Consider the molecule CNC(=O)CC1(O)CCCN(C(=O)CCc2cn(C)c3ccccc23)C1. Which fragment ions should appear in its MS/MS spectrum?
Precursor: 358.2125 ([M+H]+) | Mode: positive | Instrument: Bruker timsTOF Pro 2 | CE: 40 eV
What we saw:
+++ 30-100% | 144.0815 [C10H10N+], 96.0811 [C6H10N+], 155.1186 [C8H15N2O+]
++ 5-30% | 126.0917 [C7H12NO+], 173.1292 [C8H17N2O2+], 138.0920 [C8H12NO+], 124.0764 [C7H10NO+]
+ 0-5% | 82.0653 [C5H8N+], 186.0924 [C12H12NO+]
